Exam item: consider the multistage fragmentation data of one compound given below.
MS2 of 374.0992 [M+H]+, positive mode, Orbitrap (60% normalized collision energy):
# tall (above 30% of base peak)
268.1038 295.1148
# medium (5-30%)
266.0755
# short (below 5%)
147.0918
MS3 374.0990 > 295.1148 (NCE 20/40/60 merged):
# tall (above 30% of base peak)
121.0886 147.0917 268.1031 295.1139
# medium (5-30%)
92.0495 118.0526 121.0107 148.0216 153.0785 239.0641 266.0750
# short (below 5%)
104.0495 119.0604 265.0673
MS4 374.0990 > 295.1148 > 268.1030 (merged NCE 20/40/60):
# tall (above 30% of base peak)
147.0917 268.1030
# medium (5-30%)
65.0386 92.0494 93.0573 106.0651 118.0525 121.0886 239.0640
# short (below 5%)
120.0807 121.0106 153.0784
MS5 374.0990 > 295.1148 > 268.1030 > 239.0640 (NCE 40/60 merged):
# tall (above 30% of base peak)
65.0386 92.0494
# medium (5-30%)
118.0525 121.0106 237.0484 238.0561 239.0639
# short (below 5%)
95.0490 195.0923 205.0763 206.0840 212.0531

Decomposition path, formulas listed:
C18H20N3O2S2+ -(CH3O2S)-> C17H17N3S+ -(CHN)-> C16H16N2S+ -(C2H5)-> C14H11N2S+
{"formula": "C18H19N3O2S2", "smiles": "CCCc1cc(-c2nc(-c3ccc(NS(C)(=O)=O)cc3)cs2)ccn1"}
